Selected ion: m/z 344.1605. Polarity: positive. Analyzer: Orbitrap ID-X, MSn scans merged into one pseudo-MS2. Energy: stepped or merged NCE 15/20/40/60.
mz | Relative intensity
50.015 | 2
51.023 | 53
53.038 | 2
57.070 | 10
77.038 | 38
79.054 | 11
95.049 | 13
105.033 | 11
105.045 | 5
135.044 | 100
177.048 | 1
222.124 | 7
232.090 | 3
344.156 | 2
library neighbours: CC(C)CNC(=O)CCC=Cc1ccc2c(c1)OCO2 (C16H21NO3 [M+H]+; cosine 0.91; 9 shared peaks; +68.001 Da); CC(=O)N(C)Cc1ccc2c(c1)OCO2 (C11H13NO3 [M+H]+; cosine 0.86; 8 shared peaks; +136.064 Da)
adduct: [M+H]+
neutral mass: 343.1532
formula: C18H21N3O4
smiles: n1c(C(C)(C)C)noc1C1CC(=O)N(Cc2ccc3c(c2)OCO3)C1
